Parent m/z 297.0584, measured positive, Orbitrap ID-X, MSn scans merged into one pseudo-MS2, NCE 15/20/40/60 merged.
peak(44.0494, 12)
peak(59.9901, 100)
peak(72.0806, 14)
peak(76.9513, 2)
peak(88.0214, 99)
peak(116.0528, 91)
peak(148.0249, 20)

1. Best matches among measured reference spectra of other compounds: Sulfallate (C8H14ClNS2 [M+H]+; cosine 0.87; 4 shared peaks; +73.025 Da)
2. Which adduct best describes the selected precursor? [M+H]+
3. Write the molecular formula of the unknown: C10H20N2S4
4. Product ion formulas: 148.0249 C5H10NS2+, 116.0528 C5H10NS+, 88.0214 C3H6NS+
5. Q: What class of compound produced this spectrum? Amines
6. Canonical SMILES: CCN(CC)C(=S)SSC(=S)N(CC)CC
7. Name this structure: disulfiram
